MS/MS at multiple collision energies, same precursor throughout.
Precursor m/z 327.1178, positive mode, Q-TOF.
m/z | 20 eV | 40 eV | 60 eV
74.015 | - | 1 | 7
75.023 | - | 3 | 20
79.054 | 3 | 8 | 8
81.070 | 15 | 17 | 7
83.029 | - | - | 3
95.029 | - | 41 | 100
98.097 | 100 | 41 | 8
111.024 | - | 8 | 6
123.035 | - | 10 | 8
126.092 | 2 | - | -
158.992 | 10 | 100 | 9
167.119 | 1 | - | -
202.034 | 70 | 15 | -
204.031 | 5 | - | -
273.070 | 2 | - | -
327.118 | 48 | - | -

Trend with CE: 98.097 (C6H12N+) dominant early, 95.029 (C6H4F+) dominant late.
adduct	[M+H-CH3OH]+
formula	C16H23FN2O4S
smiles	C1(C(OC)C(C)NC(=O)C(C)NS(=O)(=O)c2ccccc2F)CC1
